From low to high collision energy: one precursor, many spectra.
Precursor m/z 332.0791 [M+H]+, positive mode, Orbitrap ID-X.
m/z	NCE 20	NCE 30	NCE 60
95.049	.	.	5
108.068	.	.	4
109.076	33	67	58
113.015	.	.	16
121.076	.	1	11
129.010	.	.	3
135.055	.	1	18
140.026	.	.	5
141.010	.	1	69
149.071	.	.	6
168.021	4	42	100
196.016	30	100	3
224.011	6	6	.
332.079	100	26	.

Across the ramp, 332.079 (C16H15ClN3O3+) is the base peak at the low end and 168.021 (C8H7ClNO+) at the high end.
Peak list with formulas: 196.016 C9H7ClNO2+, 168.021 C8H7ClNO+, 141.010 C7H6ClO+, 135.055 C7H7N2O+, 121.076 C7H9N2+, 113.015 C6H6Cl+, 109.076 C6H9N2+. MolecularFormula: C16H14ClN3O3. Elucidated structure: Cc1ccncc1NC(=O)CN1C(=O)COc2ccc(Cl)cc21.
